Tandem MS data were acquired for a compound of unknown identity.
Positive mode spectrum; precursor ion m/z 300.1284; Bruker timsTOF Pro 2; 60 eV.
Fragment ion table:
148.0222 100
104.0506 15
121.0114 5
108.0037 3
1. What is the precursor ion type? [M+H]+
2. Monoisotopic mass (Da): 299.1205
3. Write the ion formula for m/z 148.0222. C8H6NS+
4. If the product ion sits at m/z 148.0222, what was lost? C7H12N4
5. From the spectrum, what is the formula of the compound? C15H17N5S
6. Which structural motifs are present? tertiary amine; benzene ring; thiazole
7. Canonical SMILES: CN(Cc1nc2ccccc2s1)Cc1nnc2n1CCC2
